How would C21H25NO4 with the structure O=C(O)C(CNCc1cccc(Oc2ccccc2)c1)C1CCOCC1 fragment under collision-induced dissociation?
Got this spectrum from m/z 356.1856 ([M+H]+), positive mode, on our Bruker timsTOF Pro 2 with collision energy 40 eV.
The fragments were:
153.070 : 5
154.077 : 3
155.086 : 11
165.070 : 8
168.057 : 8
182.073 : 3
183.081 : 100
